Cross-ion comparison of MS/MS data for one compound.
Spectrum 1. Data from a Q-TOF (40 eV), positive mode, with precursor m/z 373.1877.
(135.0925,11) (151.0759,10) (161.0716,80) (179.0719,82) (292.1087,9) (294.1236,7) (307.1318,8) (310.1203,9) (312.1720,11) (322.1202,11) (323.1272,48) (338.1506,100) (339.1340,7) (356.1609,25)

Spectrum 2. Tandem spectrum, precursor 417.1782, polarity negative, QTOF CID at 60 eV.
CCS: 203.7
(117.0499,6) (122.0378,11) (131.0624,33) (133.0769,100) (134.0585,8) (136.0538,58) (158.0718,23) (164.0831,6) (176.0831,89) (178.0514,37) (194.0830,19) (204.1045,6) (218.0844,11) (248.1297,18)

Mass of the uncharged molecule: 372.1804 from 373.1877 as [M+H]+; 372.1800 from 417.1782 as [M+HCOO]-.
{"formula": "C19H24N4O4", "fragments": "from the [M+H]+ precursor, 356.1609 C19H22N3O4+; 338.1506 C19H20N3O3+; 323.1272 C18H17N3O3+; 179.0719 C10H11O3+; 161.0716 C9H9N2O+", "smiles": "COc1cc(C(=O)NCC2CCn3ncc(C(N)=O)c3C2)cc(OC)c1C"}
